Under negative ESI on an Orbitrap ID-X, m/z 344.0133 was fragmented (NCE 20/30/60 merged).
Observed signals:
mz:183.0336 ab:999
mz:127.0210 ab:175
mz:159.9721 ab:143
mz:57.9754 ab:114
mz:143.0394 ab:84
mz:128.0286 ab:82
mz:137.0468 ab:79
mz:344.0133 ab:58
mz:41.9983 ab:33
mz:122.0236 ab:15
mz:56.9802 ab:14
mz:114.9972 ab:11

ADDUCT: [M-H]-
FORMULA: C12H13Cl2N5OS
SMILES: CCc1nnc(SCC(=O)Nc2cc(Cl)cc(Cl)c2)n1N
